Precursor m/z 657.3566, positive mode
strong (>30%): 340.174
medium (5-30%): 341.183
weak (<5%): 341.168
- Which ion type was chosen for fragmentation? [2M+Na]+
- MolecularFormula: C16H23N5O2
- IHD? 8
- MS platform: Bruker timsTOF Pro 2
- Which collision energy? 20 eV
- CCS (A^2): 250.6
